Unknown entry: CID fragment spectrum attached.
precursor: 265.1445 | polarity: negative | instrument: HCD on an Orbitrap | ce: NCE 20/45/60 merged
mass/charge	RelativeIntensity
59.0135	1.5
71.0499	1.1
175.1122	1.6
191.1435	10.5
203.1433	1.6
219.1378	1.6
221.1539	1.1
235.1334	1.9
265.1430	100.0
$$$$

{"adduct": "[M-H]-", "formula": "C15H22O4", "smiles": "CC1C(=O)CC2C3CCC(C(=O)O)C12CC3(C)CO"}
